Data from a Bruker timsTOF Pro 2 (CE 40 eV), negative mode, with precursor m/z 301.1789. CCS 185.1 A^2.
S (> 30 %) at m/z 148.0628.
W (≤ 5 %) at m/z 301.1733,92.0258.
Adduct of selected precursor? [M-H]-. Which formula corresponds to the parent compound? C15H22N6O. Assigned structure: Cn1ncc2c(NC3CCC(=O)NC3C(C)(C)C)ncnc21.
